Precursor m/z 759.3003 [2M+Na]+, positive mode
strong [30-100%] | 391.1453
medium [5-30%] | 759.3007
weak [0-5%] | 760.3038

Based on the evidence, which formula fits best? C18H22F2N2O4
Give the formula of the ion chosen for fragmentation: C36H44F4N4NaO8+
Instrument: Bruker timsTOF Pro 2
Which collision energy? 20 eV
CCS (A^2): 263.5
